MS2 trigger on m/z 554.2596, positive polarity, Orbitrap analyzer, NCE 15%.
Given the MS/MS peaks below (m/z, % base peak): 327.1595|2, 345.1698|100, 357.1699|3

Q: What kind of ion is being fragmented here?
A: [M+NH4]+
Q: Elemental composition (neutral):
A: C27H36O11
Q: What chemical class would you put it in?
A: Phenylpropanoids and polyketides > 2-arylbenzofuran flavonoids
Q: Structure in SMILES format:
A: COc1ccc(C2Oc3c(OC)cc(CCCO)cc3C2COC2OC(CO)C(O)C(O)C2O)cc1OC
Q: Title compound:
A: [2-(3,4-Dimethoxyphenyl)-5-(3-hydroxypropyl)-7-methoxy-2,3-dihydro-1-benzofuran-3-yl]methyl hexopyranoside
